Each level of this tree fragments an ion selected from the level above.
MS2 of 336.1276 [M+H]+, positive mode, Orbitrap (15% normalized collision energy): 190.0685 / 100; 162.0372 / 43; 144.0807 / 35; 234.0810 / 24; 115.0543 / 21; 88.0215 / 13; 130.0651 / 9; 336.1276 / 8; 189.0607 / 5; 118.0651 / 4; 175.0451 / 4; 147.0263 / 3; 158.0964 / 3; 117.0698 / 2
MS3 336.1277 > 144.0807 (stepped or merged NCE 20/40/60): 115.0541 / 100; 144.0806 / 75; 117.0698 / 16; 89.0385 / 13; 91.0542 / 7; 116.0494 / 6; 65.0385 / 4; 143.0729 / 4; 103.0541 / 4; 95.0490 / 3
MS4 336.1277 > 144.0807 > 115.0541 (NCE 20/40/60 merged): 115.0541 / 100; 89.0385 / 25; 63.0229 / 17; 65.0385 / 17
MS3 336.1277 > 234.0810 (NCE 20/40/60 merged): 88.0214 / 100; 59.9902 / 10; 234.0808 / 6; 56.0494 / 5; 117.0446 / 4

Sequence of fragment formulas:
C18H18N5S+ -(C8H8N4S)-> C10H10N+ -(CH3N)-> C9H7+
C18H18N5S+ -(C8H6)-> C10H12N5S+
Formula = C18H17N5S
Smiles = C(#Cc1ccccc1)CNCCSc1nnnn1-c1ccccc1
